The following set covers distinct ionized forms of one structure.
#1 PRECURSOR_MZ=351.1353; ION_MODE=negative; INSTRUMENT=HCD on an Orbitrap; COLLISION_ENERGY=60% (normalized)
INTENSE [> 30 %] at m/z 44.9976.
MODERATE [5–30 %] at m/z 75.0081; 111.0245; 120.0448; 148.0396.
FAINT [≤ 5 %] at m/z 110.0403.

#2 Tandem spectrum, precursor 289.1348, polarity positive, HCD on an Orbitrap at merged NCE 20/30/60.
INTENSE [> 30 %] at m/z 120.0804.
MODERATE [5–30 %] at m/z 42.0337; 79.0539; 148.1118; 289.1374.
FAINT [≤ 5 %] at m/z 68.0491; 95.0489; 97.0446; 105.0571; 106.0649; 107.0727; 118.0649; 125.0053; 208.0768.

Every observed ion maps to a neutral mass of 306.1371 from 351.1353 as [M+HCOO]-, 306.1381 from 289.1348 as [M+H-H2O]+.
So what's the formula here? C16H19FN2O3. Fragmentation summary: from the [M+H-H2O]+ precursor, 120.0804 C8H10N+, 79.0539 C6H7+, 42.0337 C2H4N+. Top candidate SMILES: Cn1cccc1C(O)CCNC(=O)COc1ccccc1F.
